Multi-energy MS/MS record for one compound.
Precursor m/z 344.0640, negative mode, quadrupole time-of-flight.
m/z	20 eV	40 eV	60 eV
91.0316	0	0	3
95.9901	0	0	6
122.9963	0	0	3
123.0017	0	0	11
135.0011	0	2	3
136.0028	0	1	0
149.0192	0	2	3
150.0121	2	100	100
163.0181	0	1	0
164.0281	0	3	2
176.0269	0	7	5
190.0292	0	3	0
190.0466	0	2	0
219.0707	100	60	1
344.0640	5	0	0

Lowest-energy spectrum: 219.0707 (C10H11N4S-) on top. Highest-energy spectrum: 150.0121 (C6H4N3S-) on top.
Determine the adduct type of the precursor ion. [M-H]-. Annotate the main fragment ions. 219.0707 C10H11N4S-, 150.0121 C6H4N3S-, 123.0017 C5H3N2S-. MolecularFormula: C15H15N5OS2. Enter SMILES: O=C(Nc1ccsc1)N1CCN(c2ncnc3sccc23)CC1.
